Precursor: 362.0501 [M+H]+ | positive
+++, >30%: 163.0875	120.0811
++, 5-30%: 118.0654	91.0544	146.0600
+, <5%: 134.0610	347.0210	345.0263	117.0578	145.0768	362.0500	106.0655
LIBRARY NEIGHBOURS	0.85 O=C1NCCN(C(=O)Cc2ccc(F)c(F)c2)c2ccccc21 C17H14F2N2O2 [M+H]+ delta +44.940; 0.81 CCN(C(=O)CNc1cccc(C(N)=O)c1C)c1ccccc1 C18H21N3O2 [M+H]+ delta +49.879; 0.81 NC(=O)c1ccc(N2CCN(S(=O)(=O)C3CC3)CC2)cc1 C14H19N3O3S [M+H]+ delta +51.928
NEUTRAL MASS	361.0426
FORMULA	C16H16BrN3O2
PRECURSOR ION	C16H17BrN3O2+
FRAGMENTS	163.0875 C9H11N2O+, 146.0600 C9H8NO+, 134.0610 C8H8NO+, 120.0811 C8H10N+, 118.0654 C8H8N+, 91.0544 C7H7+
SMILES	Cc1c(NCC(=O)Nc2ccc(Br)cc2)cccc1C(N)=O
INSTRUMENT	Bruker timsTOF Pro 2
COLLISION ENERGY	20/40/60 eV combined
CCS	183.1
